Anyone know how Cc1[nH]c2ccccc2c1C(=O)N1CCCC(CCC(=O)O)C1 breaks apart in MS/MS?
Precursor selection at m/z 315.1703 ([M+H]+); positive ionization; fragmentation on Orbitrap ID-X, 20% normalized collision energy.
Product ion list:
mass/charge	Rel. Int.	Annotation
96.0808	2	C6H10N+
140.1070	45	C8H14NO+
158.0601	100	C10H8NO+
158.1175	15	C8H16NO2+
315.1707	51	C18H23N2O3+
